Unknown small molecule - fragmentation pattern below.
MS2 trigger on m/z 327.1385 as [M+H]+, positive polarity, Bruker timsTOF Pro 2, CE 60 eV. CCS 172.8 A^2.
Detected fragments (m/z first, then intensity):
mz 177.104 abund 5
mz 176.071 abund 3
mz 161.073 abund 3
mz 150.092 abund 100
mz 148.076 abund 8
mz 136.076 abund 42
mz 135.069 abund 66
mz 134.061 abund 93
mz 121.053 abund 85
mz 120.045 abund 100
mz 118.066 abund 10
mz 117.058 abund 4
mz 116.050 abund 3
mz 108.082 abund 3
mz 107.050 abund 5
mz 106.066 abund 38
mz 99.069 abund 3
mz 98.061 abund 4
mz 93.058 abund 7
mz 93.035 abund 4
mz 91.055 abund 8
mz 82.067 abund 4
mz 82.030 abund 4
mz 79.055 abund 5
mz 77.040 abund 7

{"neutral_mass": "326.1300", "precursor_ion": "C15H23N2O4S+", "fragments": "150.092 C9H12NO+; 136.076 C8H10NO+; 135.069 C8H9NO+; 134.061 C8H8NO+; 121.053 C7H7NO+; 120.045 C7H6NO+; 118.066 C8H8N+; 106.066 C7H8N+", "formula": "C15H22N2O4S", "name": "2-methanesulfonyl-1-[4-(2-methoxyphenyl)piperazin-1-yl]propan-1-one", "smiles": "COc1ccccc1N1CCN(C(=O)C(C)S(C)(=O)=O)CC1"}
